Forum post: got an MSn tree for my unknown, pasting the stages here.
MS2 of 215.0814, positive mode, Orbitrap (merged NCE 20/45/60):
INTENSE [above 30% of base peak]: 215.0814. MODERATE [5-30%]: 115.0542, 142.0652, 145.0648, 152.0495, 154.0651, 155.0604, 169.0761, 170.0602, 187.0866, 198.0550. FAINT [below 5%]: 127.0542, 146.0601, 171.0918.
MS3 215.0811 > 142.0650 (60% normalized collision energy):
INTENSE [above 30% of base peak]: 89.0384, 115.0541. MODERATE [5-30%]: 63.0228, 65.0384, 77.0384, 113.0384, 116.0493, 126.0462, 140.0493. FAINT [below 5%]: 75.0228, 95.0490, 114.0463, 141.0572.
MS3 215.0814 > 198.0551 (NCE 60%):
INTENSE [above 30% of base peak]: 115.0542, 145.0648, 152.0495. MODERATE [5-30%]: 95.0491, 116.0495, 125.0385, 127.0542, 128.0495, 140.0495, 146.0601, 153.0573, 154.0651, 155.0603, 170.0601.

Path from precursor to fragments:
C12H11N2O2+ -(H3N)-> C12H8NO2+
Question: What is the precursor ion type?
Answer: [M+H]+
Question: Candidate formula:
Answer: C12H10N2O2
Question: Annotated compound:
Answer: 6-amino-5-phenylpyridine-3-carboxylic acid
Question: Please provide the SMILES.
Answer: c1(-c2cc(C(=O)O)cnc2N)ccccc1
